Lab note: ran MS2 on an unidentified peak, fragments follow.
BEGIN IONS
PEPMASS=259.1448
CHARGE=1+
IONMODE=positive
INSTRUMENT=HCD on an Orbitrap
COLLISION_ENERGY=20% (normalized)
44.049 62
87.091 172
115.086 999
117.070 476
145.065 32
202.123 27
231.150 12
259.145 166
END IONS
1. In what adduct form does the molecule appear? [M+H]+
2. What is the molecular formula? C15H18N2O2
3. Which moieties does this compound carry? amide, lactam, benzene ring
4. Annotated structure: C1CCNC(=O)CN1C(=O)C1Cc2ccccc2C1
